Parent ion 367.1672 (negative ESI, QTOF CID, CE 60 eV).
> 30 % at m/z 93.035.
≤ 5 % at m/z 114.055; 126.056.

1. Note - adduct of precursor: [M-H]-
2. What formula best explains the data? C21H24N2O4
3. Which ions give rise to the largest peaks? 126.056 C6H8NO2-; 93.035 C6H5O-
4. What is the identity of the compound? (2R)-1-[({[2-(phenoxymethyl)phenyl]methyl}carbamoyl)methyl]pyrrolidine-2-carboxylic acid
5. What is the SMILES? c1ccccc1OCc1ccccc1CNC(=O)CN1CCCC1C(=O)O
